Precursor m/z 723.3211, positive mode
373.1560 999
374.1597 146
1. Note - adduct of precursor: [2M+Na]+
2. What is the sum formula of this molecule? C18H26N2O3S
3. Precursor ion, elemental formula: C36H52N4NaO6S2+
4. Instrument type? Bruker timsTOF Pro 2
5. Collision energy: 40 eV
6. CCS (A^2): 257.2
